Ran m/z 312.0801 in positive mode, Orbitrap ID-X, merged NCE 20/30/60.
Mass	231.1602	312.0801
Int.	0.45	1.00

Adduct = [M+H-H2O]+
Candidate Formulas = C16H15N3O3S (-0.1 ppm), C15H17ClFNO4 (+1.1 ppm), C11H22Cl2N3O2P (+2.2 ppm), C12H19F3NO2PS (+2.3 ppm), C12H18ClF2NO5 (-2.3 ppm); 35 CHNOPSFCl formulas within 5 ppm
Formula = C16H15N3O3S
